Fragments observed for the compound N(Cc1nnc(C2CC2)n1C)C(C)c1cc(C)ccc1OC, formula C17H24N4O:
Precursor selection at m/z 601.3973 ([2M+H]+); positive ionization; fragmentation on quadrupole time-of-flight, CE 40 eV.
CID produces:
[m/z 136.085: 7; m/z 149.096: 32; m/z 153.114: 100; m/z 301.201: 8]
